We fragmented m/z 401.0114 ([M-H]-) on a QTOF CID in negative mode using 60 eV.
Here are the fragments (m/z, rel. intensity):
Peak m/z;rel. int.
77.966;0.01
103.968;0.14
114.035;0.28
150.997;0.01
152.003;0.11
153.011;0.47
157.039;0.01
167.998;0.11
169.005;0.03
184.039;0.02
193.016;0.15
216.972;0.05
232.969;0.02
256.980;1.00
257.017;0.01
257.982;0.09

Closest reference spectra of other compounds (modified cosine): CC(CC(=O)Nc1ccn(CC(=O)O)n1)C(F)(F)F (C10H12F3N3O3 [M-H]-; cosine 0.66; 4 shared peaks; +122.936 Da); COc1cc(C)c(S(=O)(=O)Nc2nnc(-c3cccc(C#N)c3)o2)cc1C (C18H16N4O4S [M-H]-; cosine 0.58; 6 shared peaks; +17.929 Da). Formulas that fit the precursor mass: C17H11ClN4O4S (-0.7 ppm), C18H4ClFN8O (+1.5 ppm), C9H18Cl2F2N4O3S2 (+5.3 ppm), C13H13ClF2O10 (+5.3 ppm), C15H12F2N2O5S2 (+7.7 ppm); 272 CHNOPSFCl formulas within 10 ppm. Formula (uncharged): C17H11ClN4O4S. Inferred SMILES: c12c(cc(Cl)cc1S(=O)(=O)Nc1nnc(-c3cccc(C#N)c3)o1)CCO2.
